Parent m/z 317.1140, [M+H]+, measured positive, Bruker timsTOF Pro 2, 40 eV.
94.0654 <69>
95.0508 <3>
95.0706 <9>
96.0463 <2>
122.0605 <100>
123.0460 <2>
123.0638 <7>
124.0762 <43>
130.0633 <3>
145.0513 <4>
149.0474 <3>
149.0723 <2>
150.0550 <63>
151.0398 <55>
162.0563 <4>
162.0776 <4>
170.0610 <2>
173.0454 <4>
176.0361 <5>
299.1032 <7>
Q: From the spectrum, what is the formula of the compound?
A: C16H16N2O5
Q: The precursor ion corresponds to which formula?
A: C16H17N2O5+
Q: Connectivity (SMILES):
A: COc1cc(NC(=O)c2oc(C3CC3)nc2C)ccc1C(=O)O
